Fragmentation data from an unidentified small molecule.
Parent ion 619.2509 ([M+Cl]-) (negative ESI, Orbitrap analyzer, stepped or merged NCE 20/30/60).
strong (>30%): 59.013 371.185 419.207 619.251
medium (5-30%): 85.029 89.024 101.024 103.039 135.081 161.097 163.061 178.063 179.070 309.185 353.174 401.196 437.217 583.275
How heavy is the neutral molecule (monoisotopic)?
584.2833
Elemental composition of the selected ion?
C29H44ClO12-
Which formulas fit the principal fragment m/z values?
583.275 C29H43O12-; 419.207 C23H31O7-; 59.013 C2H3O2-
Annotated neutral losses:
ClH (hydrogen chloride) to 583.275
Identify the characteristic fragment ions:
59.013 = acetate or sugar cross-ring ion
Give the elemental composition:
C29H44O12
Ontology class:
Steroids and steroid derivatives / Steroid lactones
Can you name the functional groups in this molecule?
lactone, alcohol, glycoside, steroid-type tetracycle
Give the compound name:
ouabain
Assigned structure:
CC1OC(OC2CC(O)C3(CO)C4C(O)CC5(C)C(C6=CC(=O)OC6)CCC5(O)C4CCC3(O)C2)C(O)C(O)C1O
